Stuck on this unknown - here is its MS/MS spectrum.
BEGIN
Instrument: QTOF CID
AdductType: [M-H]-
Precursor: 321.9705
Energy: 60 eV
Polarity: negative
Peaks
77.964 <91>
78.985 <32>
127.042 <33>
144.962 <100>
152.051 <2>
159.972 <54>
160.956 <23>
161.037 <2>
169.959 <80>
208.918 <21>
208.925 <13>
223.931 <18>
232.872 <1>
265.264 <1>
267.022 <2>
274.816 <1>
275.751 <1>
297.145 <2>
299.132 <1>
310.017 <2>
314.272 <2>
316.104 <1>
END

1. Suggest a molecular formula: C11H11Cl2NO4S
2. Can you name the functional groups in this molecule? carboxylic acid, sulfonamide, benzene ring, aryl chloride
3. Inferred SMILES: O=C(O)CC1(NS(=O)(=O)c2ccc(Cl)c(Cl)c2)CC1
